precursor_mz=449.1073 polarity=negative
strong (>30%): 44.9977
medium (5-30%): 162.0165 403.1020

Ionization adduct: [M+HCOO]-. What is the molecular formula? C19H15F3N4O3. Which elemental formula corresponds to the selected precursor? C20H16F3N4O5-. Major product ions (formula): 403.1020 C19H14F3N4O3-. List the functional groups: amide; benzene ring; pyridine; pyrimidine; trifluoromethyl. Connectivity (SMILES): O=C(Cn1cnc2ccccc2c1=O)N1CC(Oc2ccnc(C(F)(F)F)c2)C1. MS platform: Orbitrap ID-X. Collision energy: NCE 20%.
